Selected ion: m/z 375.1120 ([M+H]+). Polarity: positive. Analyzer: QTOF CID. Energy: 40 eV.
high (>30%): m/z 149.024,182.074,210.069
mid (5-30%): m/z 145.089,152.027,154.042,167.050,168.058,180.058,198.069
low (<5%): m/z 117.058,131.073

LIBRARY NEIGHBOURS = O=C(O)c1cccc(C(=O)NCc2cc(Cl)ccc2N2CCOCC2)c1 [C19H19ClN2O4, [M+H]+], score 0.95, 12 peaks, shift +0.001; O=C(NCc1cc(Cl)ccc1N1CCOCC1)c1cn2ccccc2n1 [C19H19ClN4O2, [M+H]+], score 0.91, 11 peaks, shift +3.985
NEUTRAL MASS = 374.1033
CANDIDATE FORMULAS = C15H20F2N4OS2 (+0.2 ppm), C19H19ClN2O4 (+3.7 ppm), C15H23N2O5PS (-4.8 ppm); 139 CHNOPSFCl formulas within 10 ppm
FORMULA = C19H19ClN2O4
PRECURSOR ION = C19H20ClN2O4+
FRAGMENTS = 210.069 C11H13ClNO+; 198.069 C10H13ClNO+; 182.074 C10H13ClN+; 180.058 C10H11ClN+; 168.058 C9H11ClN+; 154.042 C8H9ClN+; 152.027 C8H7ClN+; 149.024 C8H5O3+
SMILES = O=C(O)c1ccc(C(=O)NCc2cc(Cl)ccc2N2CCOCC2)cc1
